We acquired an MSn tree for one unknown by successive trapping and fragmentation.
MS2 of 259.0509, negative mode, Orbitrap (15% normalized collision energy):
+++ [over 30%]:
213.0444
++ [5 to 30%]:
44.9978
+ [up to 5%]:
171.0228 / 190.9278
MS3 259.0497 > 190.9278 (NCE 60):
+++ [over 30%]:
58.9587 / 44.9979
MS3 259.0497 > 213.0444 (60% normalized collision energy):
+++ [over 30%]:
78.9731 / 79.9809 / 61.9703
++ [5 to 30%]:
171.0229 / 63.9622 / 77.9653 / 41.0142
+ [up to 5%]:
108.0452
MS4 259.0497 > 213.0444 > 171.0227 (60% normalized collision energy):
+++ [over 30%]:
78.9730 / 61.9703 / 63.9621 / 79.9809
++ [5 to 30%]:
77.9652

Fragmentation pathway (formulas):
C8H11N4O4S- -(CH2O2)-> C7H9N4O2S- -(CH2N2)-> C6H7N2O2S-
adduct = [M+HCOO]-
formula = C7H10N4O2S
class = Benzene and substituted derivatives / Benzenesulfonamides
smiles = NC(N)=NS(=O)(=O)c1ccc(N)cc1
name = sulfaguanidine
